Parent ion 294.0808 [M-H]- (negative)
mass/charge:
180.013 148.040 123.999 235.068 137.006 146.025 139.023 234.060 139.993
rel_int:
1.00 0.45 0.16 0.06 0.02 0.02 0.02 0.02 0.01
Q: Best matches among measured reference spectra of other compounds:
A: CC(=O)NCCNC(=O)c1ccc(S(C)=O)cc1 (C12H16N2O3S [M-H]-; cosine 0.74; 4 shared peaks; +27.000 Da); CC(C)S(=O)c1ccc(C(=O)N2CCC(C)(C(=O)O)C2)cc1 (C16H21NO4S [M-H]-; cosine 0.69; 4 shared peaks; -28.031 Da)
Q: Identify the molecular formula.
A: C14H17NO4S
Q: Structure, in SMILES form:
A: CS(=O)c1ccc(C(=O)N2CCC(C)(C(=O)O)C2)cc1
Q: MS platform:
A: Bruker timsTOF Pro 2
Q: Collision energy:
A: 40 eV
Q: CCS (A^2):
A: 181.8
